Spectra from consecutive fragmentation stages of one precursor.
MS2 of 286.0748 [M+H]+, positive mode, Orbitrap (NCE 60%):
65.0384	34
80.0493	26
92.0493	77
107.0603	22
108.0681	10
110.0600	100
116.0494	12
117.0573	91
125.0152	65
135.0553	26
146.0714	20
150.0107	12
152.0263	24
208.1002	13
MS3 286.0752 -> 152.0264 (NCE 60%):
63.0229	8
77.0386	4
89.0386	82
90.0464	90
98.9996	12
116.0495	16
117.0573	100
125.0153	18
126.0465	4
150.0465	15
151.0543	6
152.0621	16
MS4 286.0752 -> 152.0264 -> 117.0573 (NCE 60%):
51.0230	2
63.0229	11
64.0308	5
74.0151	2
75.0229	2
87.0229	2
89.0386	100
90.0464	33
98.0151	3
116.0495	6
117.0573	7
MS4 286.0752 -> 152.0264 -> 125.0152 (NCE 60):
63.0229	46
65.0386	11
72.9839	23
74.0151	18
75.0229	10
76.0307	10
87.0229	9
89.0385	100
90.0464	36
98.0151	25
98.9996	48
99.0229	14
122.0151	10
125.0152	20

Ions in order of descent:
C15H13ClN3O+ -(C7H6N2O)-> C8H7ClN+ -(Cl)-> C8H7N+
C15H13ClN3O+ -(C7H6N2O)-> C8H7ClN+ -(CHN)-> C7H6Cl+
Question: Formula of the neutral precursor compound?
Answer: C15H12ClN3O
Question: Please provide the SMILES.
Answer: Nc1cccc(Nc2ncc(-c3ccc(Cl)cc3)o2)c1
Question: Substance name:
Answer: SIRT7 inhibitor 97491
